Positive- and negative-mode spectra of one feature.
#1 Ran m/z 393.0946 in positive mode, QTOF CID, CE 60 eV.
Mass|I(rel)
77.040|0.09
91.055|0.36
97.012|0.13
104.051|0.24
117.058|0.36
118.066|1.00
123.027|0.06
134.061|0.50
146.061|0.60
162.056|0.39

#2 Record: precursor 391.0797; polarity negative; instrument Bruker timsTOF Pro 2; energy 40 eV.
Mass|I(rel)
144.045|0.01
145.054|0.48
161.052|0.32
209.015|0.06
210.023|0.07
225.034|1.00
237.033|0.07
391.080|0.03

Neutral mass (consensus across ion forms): 392.0873 from 393.0946 as [M+H]+, 392.0870 from 391.0797 as [M-H]-
Formula: C18H20N2O4S2
Assign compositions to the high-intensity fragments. from the [M+H]+ precursor, 146.061 C9H8NO+; 134.061 C8H8NO+; 118.066 C8H8N+; 117.058 C8H7N+; 91.055 C7H7+
Assigned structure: O=S(=O)(c1ccc2c(c1)CCC(=O)N2)N1CC(CO)C(c2ccsc2)C1
